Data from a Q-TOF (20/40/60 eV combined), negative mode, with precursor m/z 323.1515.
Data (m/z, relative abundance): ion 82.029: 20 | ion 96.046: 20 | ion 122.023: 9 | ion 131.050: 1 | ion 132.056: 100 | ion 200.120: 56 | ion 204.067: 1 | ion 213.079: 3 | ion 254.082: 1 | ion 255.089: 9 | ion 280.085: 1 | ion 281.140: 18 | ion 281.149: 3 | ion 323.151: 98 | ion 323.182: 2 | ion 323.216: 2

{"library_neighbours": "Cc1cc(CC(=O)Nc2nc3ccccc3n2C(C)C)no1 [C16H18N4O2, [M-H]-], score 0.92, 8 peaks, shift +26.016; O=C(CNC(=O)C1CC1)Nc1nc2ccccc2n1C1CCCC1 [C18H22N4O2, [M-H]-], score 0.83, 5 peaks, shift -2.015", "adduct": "[M-H]-", "neutral_mass": "324.1586", "candidate_formulas": "C18H20N4O2 (+0.5 ppm), C13H21ClN8 (+3.1 ppm), C14H28O6S (-5.8 ppm), C12H22F2N4O4 (-6.6 ppm); 33 CHNOPSFCl formulas within 10 ppm", "formula": "C18H20N4O2", "fragments": "281.140 C16H17N4O-, 255.089 C13H11N4O2-, 213.079 C11H9N4O-, 200.120 C12H14N3-, 132.056 C7H6N3-, 122.023 C6H4NO2-, 96.046 C5H6NO-, 82.029 C4H4NO-", "smiles": "c12ccccc1n(C1CCCC1)c(NC(=O)Cc1cc(C)on1)n2", "name": "N-(1-cyclopentyl-1H-1,3-benzodiazol-2-yl)-2-(5-methyl-1,2-oxazol-3-yl)acetamide"}
